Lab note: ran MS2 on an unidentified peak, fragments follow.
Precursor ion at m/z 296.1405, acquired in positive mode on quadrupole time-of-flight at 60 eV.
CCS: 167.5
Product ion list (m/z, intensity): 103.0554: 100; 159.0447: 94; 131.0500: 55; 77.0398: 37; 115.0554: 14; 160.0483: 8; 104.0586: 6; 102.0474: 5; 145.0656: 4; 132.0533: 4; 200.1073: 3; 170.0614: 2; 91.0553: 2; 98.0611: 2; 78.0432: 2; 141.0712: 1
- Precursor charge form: [M+H]+
- Elemental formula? C17H17N3O2
- Structure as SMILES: O=C(c1oc2ccccc2c1Cn1cccn1)N1CCCC1
